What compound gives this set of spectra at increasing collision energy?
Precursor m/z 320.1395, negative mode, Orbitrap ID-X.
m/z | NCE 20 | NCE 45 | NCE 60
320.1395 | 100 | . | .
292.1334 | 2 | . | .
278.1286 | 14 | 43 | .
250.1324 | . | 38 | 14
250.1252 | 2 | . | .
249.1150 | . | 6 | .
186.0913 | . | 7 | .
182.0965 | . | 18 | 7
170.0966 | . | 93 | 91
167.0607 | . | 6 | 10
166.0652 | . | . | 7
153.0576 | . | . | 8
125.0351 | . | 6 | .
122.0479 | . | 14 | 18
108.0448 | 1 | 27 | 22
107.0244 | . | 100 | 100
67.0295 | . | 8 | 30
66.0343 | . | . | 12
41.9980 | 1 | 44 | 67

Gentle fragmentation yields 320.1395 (C19H18N3O2-) as the main ion, while stronger fragmentation makes 107.0244 (C5H3N2O-) the main ion.
Q: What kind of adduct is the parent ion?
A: [M-H]-
Q: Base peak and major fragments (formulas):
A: 278.1286 C17H16N3O-, 182.0965 C13H12N-, 170.0966 C12H12N-, 167.0607 C11H7N2-, 122.0479 C6H6N2O-, 108.0448 C6H6NO-, 107.0244 C5H3N2O-, 66.0343 C4H4N-
Q: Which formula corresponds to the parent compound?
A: C19H19N3O2
Q: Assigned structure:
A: CCCc1cc(C(=O)NN=Cc2ccc(C)o2)c2ccccc2n1
